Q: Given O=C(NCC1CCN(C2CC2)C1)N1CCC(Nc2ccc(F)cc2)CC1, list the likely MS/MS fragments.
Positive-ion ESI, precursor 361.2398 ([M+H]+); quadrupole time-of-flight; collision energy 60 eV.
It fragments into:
strong (>30%): 82.065 122.097 125.071 167.119
medium (5-30%): 80.050 96.081 122.040 124.113 136.056 137.064 150.072 193.078
Collision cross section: 195.0
